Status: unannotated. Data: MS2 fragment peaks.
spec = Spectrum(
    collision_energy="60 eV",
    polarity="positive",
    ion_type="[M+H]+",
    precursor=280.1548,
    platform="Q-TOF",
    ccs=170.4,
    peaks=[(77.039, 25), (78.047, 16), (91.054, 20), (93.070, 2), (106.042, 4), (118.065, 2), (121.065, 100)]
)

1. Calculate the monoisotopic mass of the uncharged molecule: 279.1471
2. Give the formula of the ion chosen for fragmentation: C15H22NO4+
3. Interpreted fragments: 121.065 C8H9O+, 106.042 C7H6O+, 91.054 C7H7+, 78.047 C6H6+, 77.039 C6H5+
4. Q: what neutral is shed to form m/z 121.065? C7H13NO3
5. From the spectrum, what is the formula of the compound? C15H21NO4
6. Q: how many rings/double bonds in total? 6
7. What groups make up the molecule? ester, amide, methoxy, benzene ring
8. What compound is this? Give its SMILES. COc1ccc(CC(=O)NCCC(=O)OC(C)C)cc1
